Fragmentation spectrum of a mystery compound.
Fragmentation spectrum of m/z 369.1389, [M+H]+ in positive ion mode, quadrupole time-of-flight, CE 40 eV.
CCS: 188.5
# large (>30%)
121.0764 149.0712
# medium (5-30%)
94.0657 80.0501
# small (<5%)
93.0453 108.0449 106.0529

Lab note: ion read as [M+H]+, so M = 369.1389 - 1.0073 = 368.1316 Da.
Of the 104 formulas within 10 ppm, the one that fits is C19H20N4O2S (+2.5 ppm, RDBE 12).
Interpreting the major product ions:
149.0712 C8H9N2O+, loss of C11H12N2OS
121.0764 C7H9N2+, loss of C12H12N2O2S
93.0453 C5H5N2+, loss of C14H16N2O2S
Possible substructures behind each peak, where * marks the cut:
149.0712 *C(=O)c1cn(C)nc1C1CC1
121.0764 *c1cn(C)nc1C1CC1
It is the C19H20N4O2S compound drawn as c1ccc(-c2csc(NC(=O)c3cn(C)nc3C3CC3)n2)c(OCC)c1.
